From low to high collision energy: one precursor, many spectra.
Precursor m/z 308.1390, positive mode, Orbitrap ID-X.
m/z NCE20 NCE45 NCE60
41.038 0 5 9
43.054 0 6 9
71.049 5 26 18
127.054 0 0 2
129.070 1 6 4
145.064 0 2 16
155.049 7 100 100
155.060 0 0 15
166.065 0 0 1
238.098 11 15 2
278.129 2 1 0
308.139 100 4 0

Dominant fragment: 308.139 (C18H18N3O2+) at low energy, 155.049 (C11H7O+) at high energy.
Ion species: [M+H]+. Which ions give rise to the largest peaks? 238.098 C14H12N3O+, 155.049 C11H7O+, 71.049 C4H7O+. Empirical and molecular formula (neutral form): C18H17N3O2. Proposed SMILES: O=C(Nc1cnn(C2CCOC2)c1)c1cccc2ccccc12.
